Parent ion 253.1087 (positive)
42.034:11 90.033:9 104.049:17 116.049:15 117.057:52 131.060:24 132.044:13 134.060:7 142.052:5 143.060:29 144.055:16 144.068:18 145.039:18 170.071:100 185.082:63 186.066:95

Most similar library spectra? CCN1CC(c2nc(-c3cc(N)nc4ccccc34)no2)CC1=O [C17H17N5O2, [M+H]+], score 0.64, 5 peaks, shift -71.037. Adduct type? [M+H]+. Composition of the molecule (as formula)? C14H12N4O. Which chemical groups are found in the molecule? benzene ring, imidazole. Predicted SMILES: c1cc(-c2noc(C3CC3)n2)cc(-n2ccnc2)c1. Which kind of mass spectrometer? Orbitrap ID-X. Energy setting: 60% (normalized).
